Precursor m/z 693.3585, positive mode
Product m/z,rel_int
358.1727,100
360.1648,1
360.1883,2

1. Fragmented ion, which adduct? [2M+Na]+
2. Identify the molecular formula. C17H25N3O4
3. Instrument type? Bruker timsTOF Pro 2
4. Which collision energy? 40 eV
5. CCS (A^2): 247.9
